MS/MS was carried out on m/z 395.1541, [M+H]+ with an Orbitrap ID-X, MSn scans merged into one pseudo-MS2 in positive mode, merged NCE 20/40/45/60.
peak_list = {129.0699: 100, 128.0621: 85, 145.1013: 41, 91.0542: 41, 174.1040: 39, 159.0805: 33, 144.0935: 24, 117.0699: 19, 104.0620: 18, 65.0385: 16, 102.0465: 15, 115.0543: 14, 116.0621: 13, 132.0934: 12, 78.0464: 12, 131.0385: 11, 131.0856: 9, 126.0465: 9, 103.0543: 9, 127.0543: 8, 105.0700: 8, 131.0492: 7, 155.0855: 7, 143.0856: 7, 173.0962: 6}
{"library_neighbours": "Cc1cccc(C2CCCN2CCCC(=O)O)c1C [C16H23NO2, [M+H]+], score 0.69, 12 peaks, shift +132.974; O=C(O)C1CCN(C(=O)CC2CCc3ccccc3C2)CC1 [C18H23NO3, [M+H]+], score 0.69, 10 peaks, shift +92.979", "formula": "C21H22N4O2S", "groups": "ketone, thioether, benzene ring", "smiles": "Nn1c(COc2ccccc2)nnc1SCC(=O)c1ccc2c(c1)CCCC2"}
